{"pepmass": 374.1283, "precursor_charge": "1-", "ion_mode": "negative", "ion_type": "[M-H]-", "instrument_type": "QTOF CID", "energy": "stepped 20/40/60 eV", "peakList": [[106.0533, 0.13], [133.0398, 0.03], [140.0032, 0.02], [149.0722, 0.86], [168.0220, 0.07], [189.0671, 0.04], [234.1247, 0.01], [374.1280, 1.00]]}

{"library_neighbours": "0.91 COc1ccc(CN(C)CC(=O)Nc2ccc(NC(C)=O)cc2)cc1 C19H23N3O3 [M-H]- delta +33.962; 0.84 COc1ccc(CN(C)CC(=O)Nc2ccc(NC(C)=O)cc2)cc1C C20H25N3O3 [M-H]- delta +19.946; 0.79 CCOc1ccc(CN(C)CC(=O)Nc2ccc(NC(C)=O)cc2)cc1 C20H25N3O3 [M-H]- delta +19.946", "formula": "C19H22ClN3O3", "fragments": "168.0220 C8H7ClNO-, 149.0722 C8H9N2O-, 106.0533 C6H6N2-", "smiles": "COc1ccc(CN(C)CC(=O)Nc2ccc(NC(C)=O)cc2)cc1Cl"}
